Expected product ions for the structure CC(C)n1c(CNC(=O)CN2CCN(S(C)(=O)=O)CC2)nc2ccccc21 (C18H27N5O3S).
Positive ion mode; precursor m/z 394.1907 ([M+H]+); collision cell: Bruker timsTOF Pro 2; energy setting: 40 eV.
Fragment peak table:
+++ (over 30%): [177.0703]
++ (5 to 30%): [146.0722 / 173.1080 / 188.1192]
+ (up to 5%): [97.0767 / 131.0612 / 188.0829 / 394.1920]
Collision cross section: 187.6
